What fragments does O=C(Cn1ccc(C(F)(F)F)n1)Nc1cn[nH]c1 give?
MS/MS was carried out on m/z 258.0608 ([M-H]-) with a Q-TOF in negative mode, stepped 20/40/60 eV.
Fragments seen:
dominant (30-100%): 108.0206 [C4H2N3O-],129.0279,135.0181 [C4H2F3N2-],258.0609 [C9H7F3N5O-]
intermediate (5-30%): 149.0332 [C5H4F3N2-]
minor (0-5%): 68.9964 [CF3-],82.0097
CCS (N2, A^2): 151.8
